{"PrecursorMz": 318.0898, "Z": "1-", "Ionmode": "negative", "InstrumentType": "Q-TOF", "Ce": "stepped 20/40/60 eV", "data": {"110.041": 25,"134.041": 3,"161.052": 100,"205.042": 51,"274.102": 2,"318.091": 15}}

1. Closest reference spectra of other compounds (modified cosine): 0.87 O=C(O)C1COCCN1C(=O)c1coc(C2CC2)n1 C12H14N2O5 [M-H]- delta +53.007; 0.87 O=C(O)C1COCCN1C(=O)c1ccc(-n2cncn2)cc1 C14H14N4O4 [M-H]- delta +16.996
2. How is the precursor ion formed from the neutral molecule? [M-H]-
3. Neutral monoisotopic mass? 319.0968
4. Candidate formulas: C15H14FN3O4 (+0.8 ppm), C15H17N3O3S (-6.2 ppm), C13H11F2N7O (-7.0 ppm); 62 CHNOPSFCl formulas within 10 ppm
5. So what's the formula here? C15H14FN3O4
6. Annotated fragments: 161.052 C9H6FN2-
7. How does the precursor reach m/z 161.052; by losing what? C6H7NO4
8. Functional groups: carboxylic acid, amide, benzene ring, morpholine, pyrazole, aryl fluoride
9. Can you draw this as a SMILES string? O=C(O)C1COCCN1C(=O)c1ccn(-c2ccc(F)cc2)n1
